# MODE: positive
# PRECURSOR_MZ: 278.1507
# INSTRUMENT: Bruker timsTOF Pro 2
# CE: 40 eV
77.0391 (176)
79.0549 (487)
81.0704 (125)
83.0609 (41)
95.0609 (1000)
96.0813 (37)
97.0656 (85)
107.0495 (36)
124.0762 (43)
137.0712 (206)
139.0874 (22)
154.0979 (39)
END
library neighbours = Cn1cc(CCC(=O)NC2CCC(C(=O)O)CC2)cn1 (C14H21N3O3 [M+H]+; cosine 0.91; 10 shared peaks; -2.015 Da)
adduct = [M+H]+
formula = C14H19N3O3
precursor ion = C14H20N3O3+
fragments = 137.0712 C7H9N2O+; 95.0609 C5H7N2+; 81.0704 C6H9+; 79.0549 C6H7+; 77.0391 C6H5+
groups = carboxylic acid, amide, pyrazole
smiles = Cn1cc(CCC(=O)NC2CC(C(=O)O)C3CC23)cn1
